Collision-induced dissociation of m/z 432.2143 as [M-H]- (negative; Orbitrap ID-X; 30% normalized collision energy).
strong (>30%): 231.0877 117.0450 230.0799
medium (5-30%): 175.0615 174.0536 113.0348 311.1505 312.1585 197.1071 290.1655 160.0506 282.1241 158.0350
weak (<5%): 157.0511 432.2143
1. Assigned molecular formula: C23H27N7O2
2. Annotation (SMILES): CCC(=O)NNC(=O)c1ccc(-n2nnnc2C2(Nc3ccccc3)CCCCC2)cc1
